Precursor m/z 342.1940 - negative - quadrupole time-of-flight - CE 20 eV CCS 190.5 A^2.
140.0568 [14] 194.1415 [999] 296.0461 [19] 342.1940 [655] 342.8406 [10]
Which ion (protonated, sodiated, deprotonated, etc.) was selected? [M-H]-. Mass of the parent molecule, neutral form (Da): 343.2008. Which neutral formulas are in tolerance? C18H25N5O2 (+1.3 ppm), C13H28F3N5S (-1.4 ppm), C15H26FN5O3 (-2.0 ppm), C18H33NOS2 (+2.7 ppm), C15H26F5N3 (-9.9 ppm); 29 CHNOPSFCl formulas within 10 ppm. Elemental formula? C18H25N5O2. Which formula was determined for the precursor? C18H24N5O2-. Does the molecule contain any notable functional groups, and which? amide; methoxy; tertiary amine; benzene ring; piperazine. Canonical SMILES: CCc1nc(CN2CCN(C(=O)Cc3ccc(OC)cc3)CC2)n[nH]1.
